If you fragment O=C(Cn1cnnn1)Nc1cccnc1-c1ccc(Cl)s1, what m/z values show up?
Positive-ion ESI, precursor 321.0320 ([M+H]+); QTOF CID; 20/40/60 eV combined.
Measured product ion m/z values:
| m/z | rel. int. | ion |
|---|---|---|
| 116.0499 | 6 |  |
| 143.0610 | 16 |  |
| 156.0601 | 4 |  |
| 159.0142 | 4 | C9H5NS+ |
| 168.0563 | 7 |  |
| 174.0253 | 9 | C9H6N2S+ |
| 175.0276 | 24 |  |
| 184.0095 | 11 | C10H4N2S+ |
| 187.0333 | 24 | C10H7N2S+ |
| 196.0747 | 4 |  |
| 200.0282 | 5 |  |
| 201.0363 | 46 |  |
| 202.0312 | 10 | C11H8NOS+ |
| 211.0099 | 6 | C9H8ClN2S+ |
| 218.9786 | 36 | C10H4ClN2S+ |
| 223.0098 | 7 | C10H8ClN2S+ |
| 229.0550 | 9 |  |
| 236.0053 | 100 |  |
| 237.0001 | 18 |  |
| 265.0315 | 29 |  |
CCS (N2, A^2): 167.7
